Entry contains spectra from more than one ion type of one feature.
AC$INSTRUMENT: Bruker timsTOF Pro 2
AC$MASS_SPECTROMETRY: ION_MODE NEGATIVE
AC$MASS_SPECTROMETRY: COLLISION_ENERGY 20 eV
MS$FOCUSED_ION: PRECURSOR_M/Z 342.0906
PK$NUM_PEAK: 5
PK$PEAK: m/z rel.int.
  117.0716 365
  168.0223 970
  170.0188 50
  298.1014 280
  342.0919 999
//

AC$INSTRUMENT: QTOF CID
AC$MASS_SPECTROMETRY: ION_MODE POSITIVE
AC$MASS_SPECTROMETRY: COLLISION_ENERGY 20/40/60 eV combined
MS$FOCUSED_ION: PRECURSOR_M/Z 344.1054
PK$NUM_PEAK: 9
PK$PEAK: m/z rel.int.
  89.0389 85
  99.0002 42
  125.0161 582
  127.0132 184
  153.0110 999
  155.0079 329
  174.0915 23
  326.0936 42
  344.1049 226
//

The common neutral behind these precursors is 343.0979 from 342.0906 as [M-H]-; 343.0981 from 344.1054 as [M+H]+.
Elemental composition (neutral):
C19H18ClNO3
MS2 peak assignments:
from the [M-H]- precursor, 298.1014 C18H17ClNO-, 168.0223 C8H7ClNO-, 117.0716 C9H9-
What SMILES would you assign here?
Cc1c(Cl)cccc1C(=O)N1CC(C(=O)O)C(c2ccccc2)C1
